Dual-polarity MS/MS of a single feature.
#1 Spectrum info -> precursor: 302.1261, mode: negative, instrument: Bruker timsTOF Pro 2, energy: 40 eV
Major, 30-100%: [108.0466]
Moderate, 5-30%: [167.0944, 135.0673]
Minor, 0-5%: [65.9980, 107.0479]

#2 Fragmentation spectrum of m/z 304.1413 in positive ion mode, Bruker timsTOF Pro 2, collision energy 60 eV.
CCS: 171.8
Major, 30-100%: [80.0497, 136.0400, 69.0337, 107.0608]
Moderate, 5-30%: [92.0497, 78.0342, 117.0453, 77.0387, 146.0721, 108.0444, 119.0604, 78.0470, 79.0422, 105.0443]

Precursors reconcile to 303.1334 from 302.1261 as [M-H]-, 303.1340 from 304.1413 as [M+H]+.
1. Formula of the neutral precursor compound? C14H17N5O3
2. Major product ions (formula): from the [M-H]- precursor, 167.0944 C7H11N4O-; 135.0673 C6H7N4-; 108.0466 C6H6NO-
3. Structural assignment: COC1CN(C(=O)c2cc(C3CC3)on2)CC1c1c[nH]nn1
4. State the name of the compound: 4-[(3S,4S)-1-(5-cyclopropyl-1,2-oxazole-3-carbonyl)-4-methoxypyrrolidin-3-yl]-1H-1,2,3-triazole
